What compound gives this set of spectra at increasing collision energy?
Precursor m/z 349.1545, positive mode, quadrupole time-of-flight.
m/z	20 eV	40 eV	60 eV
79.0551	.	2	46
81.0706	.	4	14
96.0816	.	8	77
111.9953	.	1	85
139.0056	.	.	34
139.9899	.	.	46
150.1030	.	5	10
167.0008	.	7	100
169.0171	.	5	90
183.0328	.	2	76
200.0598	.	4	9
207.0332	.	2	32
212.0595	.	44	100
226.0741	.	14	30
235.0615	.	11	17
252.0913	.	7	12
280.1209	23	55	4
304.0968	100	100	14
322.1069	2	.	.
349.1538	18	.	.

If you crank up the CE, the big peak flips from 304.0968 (C14H15ClN5O+) to 212.0595 (C9H11ClN3O+).
1. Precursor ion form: [M+H]+
2. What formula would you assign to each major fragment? 304.0968 C14H15ClN5O+; 280.1209 C14H19ClN3O+; 252.0913 C12H15ClN3O+; 226.0741 C10H13ClN3O+; 212.0595 C9H11ClN3O+; 207.0332 C10H8ClN2O+; 183.0328 C8H8ClN2O+; 169.0171 C7H6ClN2O+
3. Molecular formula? C16H21ClN6O
4. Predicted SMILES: c1nc(N2CCC(Cn3cncn3)CC2)c(Cl)cc1C(=O)N(C)C
5. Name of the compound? 5-chloro-N,N-dimethyl-6-{4-[(1H-1,2,4-triazol-1-yl)methyl]piperidin-1-yl}pyridine-3-carboxamide
